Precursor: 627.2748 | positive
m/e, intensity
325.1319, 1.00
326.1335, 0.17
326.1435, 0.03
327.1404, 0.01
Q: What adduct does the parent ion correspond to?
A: [2M+Na]+
Q: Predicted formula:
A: C17H19FN2O2
Q: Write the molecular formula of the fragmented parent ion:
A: C34H38F2N4NaO4+
Q: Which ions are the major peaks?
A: 325.1319 C17H19FN2NaO2+
Q: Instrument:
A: Bruker timsTOF Pro 2
Q: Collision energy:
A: 20 eV
Q: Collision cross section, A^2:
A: 244.3
